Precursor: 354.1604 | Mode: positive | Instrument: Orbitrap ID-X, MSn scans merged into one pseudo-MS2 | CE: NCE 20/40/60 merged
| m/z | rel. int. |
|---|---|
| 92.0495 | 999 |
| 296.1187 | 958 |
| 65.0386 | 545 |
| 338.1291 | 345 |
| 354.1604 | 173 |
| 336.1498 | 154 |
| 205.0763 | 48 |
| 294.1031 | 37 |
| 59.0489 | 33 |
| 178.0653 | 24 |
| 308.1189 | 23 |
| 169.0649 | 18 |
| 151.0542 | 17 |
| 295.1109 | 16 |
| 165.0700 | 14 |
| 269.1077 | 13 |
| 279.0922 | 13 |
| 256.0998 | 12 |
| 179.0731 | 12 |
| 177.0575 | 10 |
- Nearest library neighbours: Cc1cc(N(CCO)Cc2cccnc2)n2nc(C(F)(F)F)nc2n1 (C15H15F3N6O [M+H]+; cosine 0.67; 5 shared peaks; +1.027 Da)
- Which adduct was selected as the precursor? [M+H]+
- Neutral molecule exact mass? 353.1528
- Formula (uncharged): C23H19N3O
- Substructures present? alcohol, nitrile, benzene ring, imidazole
- Structure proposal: CC(C)(O)c1ccc2c(c1)ncn2-c1cccc(-c2ccccc2C#N)c1
